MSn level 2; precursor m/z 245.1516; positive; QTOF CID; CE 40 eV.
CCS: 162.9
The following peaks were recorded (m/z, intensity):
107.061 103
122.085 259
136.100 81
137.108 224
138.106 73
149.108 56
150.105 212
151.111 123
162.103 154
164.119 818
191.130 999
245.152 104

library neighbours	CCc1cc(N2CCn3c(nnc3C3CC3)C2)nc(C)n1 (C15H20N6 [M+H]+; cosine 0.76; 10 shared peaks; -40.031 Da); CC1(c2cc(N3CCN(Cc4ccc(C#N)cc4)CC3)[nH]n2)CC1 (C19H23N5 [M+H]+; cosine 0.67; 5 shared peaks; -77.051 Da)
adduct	[M+H]+
neutral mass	244.1436
candidate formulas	C9H17FN6O (-1.9 ppm), C12H16N6 (+2.8 ppm), C6H18F2N6O2 (-6.6 ppm), C16H20O2 (-8.2 ppm), C11H20N2O4 (+8.3 ppm); 8 CHNOPSFCl formulas within 10 ppm
formula	C12H16N6
fragments	164.119 C9H14N3+; 162.103 C9H12N3+; 151.111 C8H13N3+; 150.105 C8H12N3+; 149.108 C9H13N2+; 122.085 C7H10N2+; 107.061 C6H7N2+
smiles	CCc1cc(N2CCn3cnnc3C2)nc(C)n1
